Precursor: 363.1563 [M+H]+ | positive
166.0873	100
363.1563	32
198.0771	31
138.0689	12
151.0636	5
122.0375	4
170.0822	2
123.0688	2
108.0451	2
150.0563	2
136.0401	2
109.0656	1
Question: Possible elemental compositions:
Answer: C18H22N2O6 (+3.4 ppm), C23H22O4 (-7.7 ppm), C11H27N2O9P (+10.0 ppm); 87 CHNOPSFCl formulas within 10 ppm
Question: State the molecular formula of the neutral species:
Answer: C18H22N2O6
Question: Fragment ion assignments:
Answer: 198.0771 C9H12NO4+, 166.0873 C9H12NO2+, 151.0636 C8H9NO2+, 138.0689 C8H10O2+, 122.0375 C7H6O2+
Question: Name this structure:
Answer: 1-[1-(3,5-dimethoxyphenyl)-5-oxopyrrolidine-3-carbonyl]pyrrolidine-3-carboxylic acid
Question: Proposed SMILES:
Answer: COc1cc(OC)cc(N2CC(C(=O)N3CCC(C(=O)O)C3)CC2=O)c1
Question: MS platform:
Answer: Bruker timsTOF Pro 2
Question: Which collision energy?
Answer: 20/40/60 eV combined
Question: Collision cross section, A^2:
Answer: 187.0
